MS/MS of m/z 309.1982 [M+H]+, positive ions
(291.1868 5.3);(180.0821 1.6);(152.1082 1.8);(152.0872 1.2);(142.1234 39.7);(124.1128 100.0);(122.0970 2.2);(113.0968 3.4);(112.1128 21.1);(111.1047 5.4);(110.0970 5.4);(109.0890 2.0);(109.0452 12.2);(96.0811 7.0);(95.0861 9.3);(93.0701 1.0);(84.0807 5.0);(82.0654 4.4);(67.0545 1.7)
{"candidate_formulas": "C17H25FN2O2 (+3.0 ppm), C9H24N8O4 (-3.7 ppm), C20H24N2O (+6.7 ppm), C10H22F2N8O (+8.0 ppm), C12H28N4O3S (+8.8 ppm); 16 CHNOPSFCl formulas within 10 ppm", "formula": "C17H25FN2O2", "smiles": "C(c1ccccc1F)N(C)C(=O)CN1CCCC1C(C)(C)O", "instrument": "Bruker timsTOF Pro 2", "collision_energy": "40 eV", "ccs": "172.4"}
